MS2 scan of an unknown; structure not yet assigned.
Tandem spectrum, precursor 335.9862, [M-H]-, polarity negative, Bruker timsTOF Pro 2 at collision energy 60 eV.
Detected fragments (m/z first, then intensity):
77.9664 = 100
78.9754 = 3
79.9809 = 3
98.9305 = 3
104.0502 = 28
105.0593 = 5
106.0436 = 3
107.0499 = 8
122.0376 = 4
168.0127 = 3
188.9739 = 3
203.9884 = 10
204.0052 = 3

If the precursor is [M-H]-, then M = 335.9862 + 1.0073 = 336.9935 Da.
Of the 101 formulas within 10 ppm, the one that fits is C12H13Cl2NO4S (-2.2 ppm, RDBE 6).
Explained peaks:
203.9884 C7H7ClNO2S-, loss of C5H5ClO2
122.0376 C4H9ClNO-, loss of C8H3ClO3S
77.9664 NO2S-, loss of C12H12Cl2O2
Cleavage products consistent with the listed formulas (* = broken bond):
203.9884 *NS(=O)(=O)c1ccc(C)cc1Cl
77.9664 *NS(*)(=O)=O
Candidate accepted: OC(=O)C(CC(=C)Cl)NS(=O)(=O)c1ccc(C)cc1Cl, C12H13Cl2NO4S.
